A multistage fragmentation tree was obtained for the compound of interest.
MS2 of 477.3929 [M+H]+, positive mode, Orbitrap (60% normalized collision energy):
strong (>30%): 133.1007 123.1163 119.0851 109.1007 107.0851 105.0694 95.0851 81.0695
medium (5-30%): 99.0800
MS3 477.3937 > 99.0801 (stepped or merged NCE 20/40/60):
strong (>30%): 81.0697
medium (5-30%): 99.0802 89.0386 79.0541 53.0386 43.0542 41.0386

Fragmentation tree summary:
C30H53O4+ -(C24H42O3)-> C6H11O+
- Molecular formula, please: C30H52O4
- Identify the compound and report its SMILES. CC1(C)CCCC(C)(C2CCC3(C)C2C(O)CC2C4(C)CCC(O)C(C)(C)C4C(O)CC23C)O1
- Name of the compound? Panaxatriol
- What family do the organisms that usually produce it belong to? Araliaceae
